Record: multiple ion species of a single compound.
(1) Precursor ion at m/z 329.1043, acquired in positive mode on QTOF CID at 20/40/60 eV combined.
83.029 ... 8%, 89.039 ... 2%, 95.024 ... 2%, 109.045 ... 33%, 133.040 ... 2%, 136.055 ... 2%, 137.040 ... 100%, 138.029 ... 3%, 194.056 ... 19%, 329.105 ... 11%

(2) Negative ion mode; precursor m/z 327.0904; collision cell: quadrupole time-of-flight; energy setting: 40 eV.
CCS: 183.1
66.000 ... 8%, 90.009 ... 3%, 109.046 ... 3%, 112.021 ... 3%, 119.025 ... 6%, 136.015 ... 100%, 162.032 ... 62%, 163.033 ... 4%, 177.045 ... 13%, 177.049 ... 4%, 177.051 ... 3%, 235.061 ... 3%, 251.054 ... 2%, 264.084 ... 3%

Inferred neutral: 328.0970 from 329.1043 as [M+H]+; 328.0977 from 327.0904 as [M-H]-
Question: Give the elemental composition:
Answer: C16H13FN4O3
Question: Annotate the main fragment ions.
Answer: from the [M-H]- precursor, 136.015 C5H2N3O2-; 119.025 C6H3N2O-; 109.046 C7H6F-
Question: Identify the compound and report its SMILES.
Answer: Cc1cccc(C(=O)N2CC(n3cc(C#N)c(=O)[nH]c3=O)C2)c1F
